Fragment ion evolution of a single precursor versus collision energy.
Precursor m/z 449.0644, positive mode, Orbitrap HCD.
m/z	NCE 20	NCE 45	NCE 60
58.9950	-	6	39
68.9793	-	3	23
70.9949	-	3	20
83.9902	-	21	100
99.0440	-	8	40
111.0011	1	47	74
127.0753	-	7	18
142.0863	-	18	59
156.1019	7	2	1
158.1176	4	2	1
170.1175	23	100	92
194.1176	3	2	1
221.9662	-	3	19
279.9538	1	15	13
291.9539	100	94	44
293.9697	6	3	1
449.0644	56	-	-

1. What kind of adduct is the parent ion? [M+H]+
2. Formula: C19H21BrN4O2S
3. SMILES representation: CCOC(=O)C1CCCN(Cc2cn3c(-c4ccc(Br)cc4)nnc3s2)C1
